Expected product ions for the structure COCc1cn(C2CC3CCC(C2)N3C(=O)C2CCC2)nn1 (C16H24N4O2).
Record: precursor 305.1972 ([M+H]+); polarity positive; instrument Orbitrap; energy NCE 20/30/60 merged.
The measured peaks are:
55.0540/0.146
67.0539/0.083
68.0492/0.095
82.0648/0.021
91.0539/0.032
93.0696/0.054
108.0442/0.040
108.0807/0.041
110.0964/1.000
136.0760/0.189
163.1232/0.124
192.1390/0.116
217.1709/0.030
245.1662/0.123
277.1929/0.045
305.1991/0.069
